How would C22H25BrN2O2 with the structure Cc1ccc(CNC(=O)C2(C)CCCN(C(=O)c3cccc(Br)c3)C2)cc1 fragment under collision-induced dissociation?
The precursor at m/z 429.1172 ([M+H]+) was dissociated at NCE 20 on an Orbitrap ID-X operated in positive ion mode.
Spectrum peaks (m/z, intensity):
Big peaks: [105.0695 [C8H9+]; 429.1165 [C22H26BrN2O2+]]
Mid-size peaks: [280.0331 [C13H15BrNO+]; 308.0278 [C14H15BrNO2+]; 325.0541 [C14H18BrN2O2+]]
Small peaks: [182.9451]
